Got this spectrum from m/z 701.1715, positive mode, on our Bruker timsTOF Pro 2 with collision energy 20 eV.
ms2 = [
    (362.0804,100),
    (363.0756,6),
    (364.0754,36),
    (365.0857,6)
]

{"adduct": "[2M+Na]+", "neutral_mass": "339.0898", "formula": "C14H15ClFN5O2"}
